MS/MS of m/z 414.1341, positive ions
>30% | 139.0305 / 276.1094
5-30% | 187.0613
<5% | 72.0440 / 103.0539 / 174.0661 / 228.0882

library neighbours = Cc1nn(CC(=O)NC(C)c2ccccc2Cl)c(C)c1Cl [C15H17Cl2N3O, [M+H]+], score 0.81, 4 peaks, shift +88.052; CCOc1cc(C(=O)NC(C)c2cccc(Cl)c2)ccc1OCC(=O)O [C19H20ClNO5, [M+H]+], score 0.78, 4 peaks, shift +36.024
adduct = [M+H]+
neutral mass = 413.1255
formula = C20H20ClN5O3
fragments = 276.1094 C12H14N5O3+, 187.0613 C9H7N4O+, 139.0305 C8H8Cl+
smiles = CC(c1ccccc1Cl)N1CCN(c2cc3nc[nH]c(=O)c3cc2[N+](=O)[O-])CC1
instrument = Orbitrap ID-X
collision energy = 30% (normalized)
